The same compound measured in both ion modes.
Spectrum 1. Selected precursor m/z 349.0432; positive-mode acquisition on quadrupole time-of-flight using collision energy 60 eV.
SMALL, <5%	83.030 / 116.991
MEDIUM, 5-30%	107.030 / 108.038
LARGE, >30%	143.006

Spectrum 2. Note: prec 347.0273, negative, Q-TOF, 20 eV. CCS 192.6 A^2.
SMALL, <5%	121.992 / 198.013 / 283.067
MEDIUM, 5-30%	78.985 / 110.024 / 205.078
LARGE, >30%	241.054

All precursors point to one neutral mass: 348.0359 from 349.0432 as [M+H]+; 348.0346 from 347.0273 as [M-H]-.
State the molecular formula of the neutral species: C13H14ClFN2O4S. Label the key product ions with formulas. from the [M-H]- precursor, 283.067 C13H13ClFN2O2-, 205.078 C11H10FN2O-, 198.013 C9H6ClFNO-, 110.024 C5H4NO2-, 78.985 CH3O2S-. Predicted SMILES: c1cc(CN(C)C(=O)C2CS(=O)(=O)CC(=O)N2)c(Cl)cc1F.
